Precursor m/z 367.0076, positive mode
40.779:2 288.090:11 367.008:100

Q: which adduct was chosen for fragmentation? [M+H]+. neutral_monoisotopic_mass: 366.0004. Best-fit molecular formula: C18H11BrN2O2. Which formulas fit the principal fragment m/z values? 288.090 C18H12N2O2+. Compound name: TCS PIM-1 1. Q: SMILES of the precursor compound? N#Cc1c(-c2ccccc2)cc(-c2cc(Br)ccc2O)[nH]c1=O. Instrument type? Orbitrap ID-X. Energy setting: NCE 20%.
